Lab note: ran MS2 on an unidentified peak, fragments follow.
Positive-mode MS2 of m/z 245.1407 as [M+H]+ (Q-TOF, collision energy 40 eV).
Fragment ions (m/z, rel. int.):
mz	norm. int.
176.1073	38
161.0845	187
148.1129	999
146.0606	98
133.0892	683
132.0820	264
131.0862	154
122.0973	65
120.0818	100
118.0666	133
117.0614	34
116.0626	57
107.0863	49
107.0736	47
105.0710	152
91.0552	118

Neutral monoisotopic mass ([M+H]+): 245.1407 - 1.0073 = 244.1334 Da
Candidates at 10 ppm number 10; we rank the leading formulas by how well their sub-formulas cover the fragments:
C13H16N4O +4.1 ppm, 99%
C10H17FN4O2 -0.5 ppm, 82%
C11H21N2O2P -2.6 ppm, 77%
Fragment-based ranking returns C13H16N4O; error = +4.1 ppm, RDBE = 8.
Main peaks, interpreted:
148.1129 C10H14N+, loss of C3H3N3O
133.0892 C9H11N+, loss of C4H6N3O
132.0820 C9H10N+, loss of C4H7N3O
120.0818 C8H10N+, loss of C5H7N3O
118.0666 C8H8N+, loss of C5H9N3O
105.0710 C8H9+, loss of C5H8N4O
91.0552 C7H7+, loss of C6H10N4O
Structural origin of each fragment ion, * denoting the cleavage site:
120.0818 *Nc1ccc(C)c(C)c1
118.0666 *Nc1ccc(C)c(C)c1
105.0710 *c1ccc(C)c(C)c1
The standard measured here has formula C13H16N4O and structure n1(C(C)C(=O)Nc2ccc(C)c(C)c2)cncn1.
